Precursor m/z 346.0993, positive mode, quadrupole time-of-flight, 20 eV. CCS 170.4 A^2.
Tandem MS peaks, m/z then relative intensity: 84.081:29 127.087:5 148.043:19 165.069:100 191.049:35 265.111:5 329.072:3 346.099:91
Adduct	[M+H]+
Formula	C14H20ClN3O3S
Smiles	NS(=O)(=O)C1CCCN(C(=O)NCCc2cccc(Cl)c2)C1
